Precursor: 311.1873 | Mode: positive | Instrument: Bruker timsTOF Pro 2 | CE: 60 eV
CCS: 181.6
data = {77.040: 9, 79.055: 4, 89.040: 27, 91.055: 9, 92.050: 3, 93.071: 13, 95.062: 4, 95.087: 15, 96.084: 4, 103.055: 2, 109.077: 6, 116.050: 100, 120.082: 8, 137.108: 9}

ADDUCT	[M+H]+
FORMULA	C18H22N4O
SMILES	Cc1nc(C2(NCc3ccc(C#N)cc3)CCCCCC2)no1
